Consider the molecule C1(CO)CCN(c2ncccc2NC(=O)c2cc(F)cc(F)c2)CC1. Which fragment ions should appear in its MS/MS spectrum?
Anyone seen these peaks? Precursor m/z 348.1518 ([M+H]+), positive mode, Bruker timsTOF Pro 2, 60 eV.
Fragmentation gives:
strong [> 30 %] | 93.045 [C5H5N2+] / 122.072 [C6H8N3+] / 113.020 [C6H3F2+] / 141.015 [C7H3F2O+] / 120.056 [C6H6N3+]
medium [5–30 %] | 136.087 [C7H10N3+] / 95.060 [C5H7N2+] / 109.064 / 134.072 [C7H8N3+] / 81.045 / 146.073 / 78.034 [C5H4N+]
Collision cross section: 184.4
